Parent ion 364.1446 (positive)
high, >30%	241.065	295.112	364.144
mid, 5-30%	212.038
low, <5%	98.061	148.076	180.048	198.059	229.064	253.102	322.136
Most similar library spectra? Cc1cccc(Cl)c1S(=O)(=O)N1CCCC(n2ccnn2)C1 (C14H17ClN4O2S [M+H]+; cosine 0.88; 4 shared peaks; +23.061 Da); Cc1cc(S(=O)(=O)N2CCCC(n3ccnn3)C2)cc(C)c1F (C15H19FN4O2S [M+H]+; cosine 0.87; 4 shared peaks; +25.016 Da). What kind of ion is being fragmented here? [M+H]+. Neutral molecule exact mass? 363.1365. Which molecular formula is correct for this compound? C16H21N5O3S. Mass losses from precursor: C2H2O (ketene) to 322.136. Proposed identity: N-(2-methyl-5-{[4-(1H-1,2,4-triazol-1-yl)piperidin-1-yl]sulfonyl}phenyl)acetamide. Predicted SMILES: CC(=O)Nc1cc(S(=O)(=O)N2CCC(n3cncn3)CC2)ccc1C. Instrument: Bruker timsTOF Pro 2. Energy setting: 20 eV. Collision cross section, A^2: 177.8.
